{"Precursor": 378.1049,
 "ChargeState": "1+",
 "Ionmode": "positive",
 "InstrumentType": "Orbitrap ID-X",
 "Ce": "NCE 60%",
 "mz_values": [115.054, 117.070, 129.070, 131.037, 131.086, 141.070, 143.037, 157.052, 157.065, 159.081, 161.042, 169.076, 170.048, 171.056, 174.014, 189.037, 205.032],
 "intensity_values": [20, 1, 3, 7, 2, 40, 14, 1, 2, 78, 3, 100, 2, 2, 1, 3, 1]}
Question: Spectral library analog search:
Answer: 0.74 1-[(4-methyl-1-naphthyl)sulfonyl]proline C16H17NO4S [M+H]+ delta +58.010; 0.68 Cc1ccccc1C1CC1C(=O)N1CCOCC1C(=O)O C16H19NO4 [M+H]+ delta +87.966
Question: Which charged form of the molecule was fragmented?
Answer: [M+H]+
Question: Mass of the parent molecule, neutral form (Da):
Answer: 377.0965
Question: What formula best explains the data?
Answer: C18H20ClN3O2S
Question: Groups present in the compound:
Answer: sulfonamide; benzene ring; pyrazole; aryl chloride
Question: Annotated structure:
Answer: Cc1ccc2cc(S(=O)(=O)NCCn3nc(C)c(Cl)c3C)ccc2c1
